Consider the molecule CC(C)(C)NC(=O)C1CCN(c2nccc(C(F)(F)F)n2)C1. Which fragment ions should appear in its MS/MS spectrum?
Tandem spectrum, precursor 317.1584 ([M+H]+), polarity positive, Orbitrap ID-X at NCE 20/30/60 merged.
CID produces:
m/z,RA,label
57.0696,0.16,C4H9+
74.0960,0.02,C4H12N+
176.0428,0.07,C6H5F3N3+
192.0375,0.02,
196.0677,0.03,C9H8F2N3+
199.0474,0.03,C9H6F3N2+
201.0504,0.03,
214.0586,0.03,C9H7F3N3+
216.0741,0.56,C9H9F3N3+
226.0585,0.32,C10H7F3N3+
244.0691,0.89,C10H9F3N3O+
261.0956,1.00,C10H12F3N4O+
317.1579,0.42,C14H20F3N4O+
